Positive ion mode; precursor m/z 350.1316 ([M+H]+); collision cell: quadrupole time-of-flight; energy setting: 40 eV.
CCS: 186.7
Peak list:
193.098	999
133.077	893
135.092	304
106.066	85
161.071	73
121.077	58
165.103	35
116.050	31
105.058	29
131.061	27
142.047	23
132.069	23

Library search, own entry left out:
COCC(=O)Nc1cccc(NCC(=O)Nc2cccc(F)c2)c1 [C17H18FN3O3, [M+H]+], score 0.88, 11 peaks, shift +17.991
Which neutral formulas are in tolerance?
C17H17F2N3O3 (+1.5 ppm), C12H26ClF2N3S2 (+5.3 ppm), C12H23F3NO5P (-6.5 ppm), C16H19N3O6 (-8.8 ppm), C15H19N5O3S (+9.9 ppm); 77 CHNOPSFCl formulas within 10 ppm
Candidate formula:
C17H17F2N3O3
Assign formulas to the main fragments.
193.098 C10H13N2O2+; 161.071 C9H9N2O+; 135.092 C8H11N2+; 133.077 C8H9N2+; 106.066 C7H8N+
Sum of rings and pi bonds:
10
Candidate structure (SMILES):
COCC(=O)Nc1cccc(NCC(=O)Nc2ccc(F)c(F)c2)c1
